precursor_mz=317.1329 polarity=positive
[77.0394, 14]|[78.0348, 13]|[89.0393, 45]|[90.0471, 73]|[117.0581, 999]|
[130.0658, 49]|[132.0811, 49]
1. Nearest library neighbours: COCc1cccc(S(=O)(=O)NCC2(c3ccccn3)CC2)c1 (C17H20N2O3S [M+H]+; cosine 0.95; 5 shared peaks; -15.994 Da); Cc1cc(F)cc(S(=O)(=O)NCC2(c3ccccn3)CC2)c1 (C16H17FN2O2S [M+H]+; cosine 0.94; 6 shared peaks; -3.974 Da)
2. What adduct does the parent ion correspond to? [M+H]+
3. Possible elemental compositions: C17H20N2O2S (+3.4 ppm), C12H21ClN6S (+6.1 ppm), C14H24N2O2S2 (-7.3 ppm); 52 CHNOPSFCl formulas within 10 ppm
4. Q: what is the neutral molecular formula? C17H20N2O2S
5. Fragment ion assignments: 132.0811 C9H10N+; 130.0658 C9H8N+; 117.0581 C8H7N+; 90.0471 C7H6+; 89.0393 C7H5+
6. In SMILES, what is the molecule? CCc1ccccc1S(=O)(=O)NCC1(c2ccccn2)CC1
7. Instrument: Bruker timsTOF Pro 2
8. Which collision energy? 60 eV
9. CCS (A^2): 172.8
